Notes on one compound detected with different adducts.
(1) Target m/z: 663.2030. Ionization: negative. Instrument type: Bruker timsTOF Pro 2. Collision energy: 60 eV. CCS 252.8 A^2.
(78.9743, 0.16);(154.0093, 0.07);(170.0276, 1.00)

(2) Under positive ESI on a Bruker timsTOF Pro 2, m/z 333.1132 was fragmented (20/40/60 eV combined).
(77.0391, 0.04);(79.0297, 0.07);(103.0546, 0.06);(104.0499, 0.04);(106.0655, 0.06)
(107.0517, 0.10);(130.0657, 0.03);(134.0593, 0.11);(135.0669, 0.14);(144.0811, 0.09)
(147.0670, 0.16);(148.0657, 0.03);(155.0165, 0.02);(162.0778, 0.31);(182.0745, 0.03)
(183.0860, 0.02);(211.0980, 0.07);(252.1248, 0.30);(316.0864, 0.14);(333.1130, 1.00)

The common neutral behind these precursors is 332.1051 from 663.2030 as [2M-H]-; 332.1059 from 333.1132 as [M+H]+.
Formula: C14H16N6O2S
Fragments: from the [M+H]+ precursor, 316.0864 C14H14N5O2S+, 252.1248 C14H14N5+, 162.0778 C7H8N5+, 147.0670 C7H7N4+, 135.0669 C6H7N4+
Smiles: Cc1nc2ccc(NCCc3ccc(S(N)(=O)=O)cc3)nn2n1
Name: 4-[2-({2-methyl-[1,2,4]triazolo[1,5-b]pyridazin-6-yl}amino)ethyl]benzene-1-sulfonamide
